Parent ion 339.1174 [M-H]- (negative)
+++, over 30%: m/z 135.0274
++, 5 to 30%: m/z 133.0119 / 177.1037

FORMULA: C19H20N2O2S
SMILES: Cc1cccc(C(=O)NCCNC(=O)C2CSc3ccccc32)c1
INSTRUMENT: Bruker timsTOF Pro 2
COLLISION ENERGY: 40 eV
CCS: 180.5
